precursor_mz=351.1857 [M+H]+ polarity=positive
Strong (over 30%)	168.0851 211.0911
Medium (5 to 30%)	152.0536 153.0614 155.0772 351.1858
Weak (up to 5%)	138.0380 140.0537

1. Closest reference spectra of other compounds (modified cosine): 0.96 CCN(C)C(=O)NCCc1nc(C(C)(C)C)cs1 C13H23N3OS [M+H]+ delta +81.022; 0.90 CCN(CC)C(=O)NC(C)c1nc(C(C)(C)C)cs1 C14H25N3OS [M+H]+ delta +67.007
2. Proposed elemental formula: C17H26N4O2S
3. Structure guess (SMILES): CC(C)(C)c1csc(CCNC(=O)N2CC(=O)N(CC3CC3)C2)n1
4. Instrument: Bruker timsTOF Pro 2
5. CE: 20/40/60 eV combined
6. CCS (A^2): 190.7
